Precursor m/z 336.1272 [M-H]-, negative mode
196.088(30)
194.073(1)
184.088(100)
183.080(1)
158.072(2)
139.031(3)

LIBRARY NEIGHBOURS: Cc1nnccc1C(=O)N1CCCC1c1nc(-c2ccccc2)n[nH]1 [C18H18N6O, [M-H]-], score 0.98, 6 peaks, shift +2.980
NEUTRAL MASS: 337.1339
FORMULA: C18H16FN5O
FRAGMENTS: 196.088 C12H10N3-, 184.088 C11H10N3-
GROUPS: amide; benzene ring; pyridine; pyrrolidine; aryl fluoride
SMILES: C1(c2nc(-c3ccccc3)n[nH]2)CCCN1C(=O)c1cncc(F)c1
NAME: 3-fluoro-5-[2-(3-phenyl-1H-1,2,4-triazol-5-yl)pyrrolidine-1-carbonyl]pyridine
INSTRUMENT: Bruker timsTOF Pro 2
COLLISION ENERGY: 40 eV
CCS: 179.9
